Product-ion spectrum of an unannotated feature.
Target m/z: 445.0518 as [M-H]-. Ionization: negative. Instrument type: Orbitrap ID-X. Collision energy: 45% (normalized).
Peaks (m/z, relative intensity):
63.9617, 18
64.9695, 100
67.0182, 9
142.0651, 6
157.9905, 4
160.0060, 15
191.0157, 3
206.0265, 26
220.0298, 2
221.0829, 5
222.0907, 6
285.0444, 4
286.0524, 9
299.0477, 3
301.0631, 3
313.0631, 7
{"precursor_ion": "C20H17N2O6S2-", "formula": "C20H18N2O6S2", "groups": "sulfonamide, benzene ring, furan", "smiles": "O=S(=O)(NCc1ccco1)c1cccc2c(S(=O)(=O)NCc3ccco3)cccc12"}
